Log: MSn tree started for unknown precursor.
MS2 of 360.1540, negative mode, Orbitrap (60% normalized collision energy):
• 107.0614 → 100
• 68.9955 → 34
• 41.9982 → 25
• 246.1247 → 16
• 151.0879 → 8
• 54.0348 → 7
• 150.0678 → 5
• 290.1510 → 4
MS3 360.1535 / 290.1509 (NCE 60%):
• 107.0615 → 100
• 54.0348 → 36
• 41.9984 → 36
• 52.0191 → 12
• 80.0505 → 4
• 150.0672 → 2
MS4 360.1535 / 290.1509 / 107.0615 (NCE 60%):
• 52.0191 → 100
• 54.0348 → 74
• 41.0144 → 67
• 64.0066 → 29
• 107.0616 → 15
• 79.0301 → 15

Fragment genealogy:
C16H21F3N3O3-, minus CHF3 gives C15H20N3O3-, minus C9H13NO3 gives C6H7N2-
- Ion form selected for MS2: [M-H]-
- What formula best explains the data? C16H22F3N3O3
- Assigned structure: CC1Cc2c(C(=O)NC3CCC(O)(C(F)(F)F)CC3)n[nH]c2C(C)O1
